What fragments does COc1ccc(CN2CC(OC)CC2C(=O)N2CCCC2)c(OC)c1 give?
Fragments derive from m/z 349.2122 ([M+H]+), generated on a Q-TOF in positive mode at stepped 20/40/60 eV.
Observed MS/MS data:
strong (>30%): 151.0766 121.0659
medium (5-30%): 349.2133 91.0556
weak (<5%): 77.0402
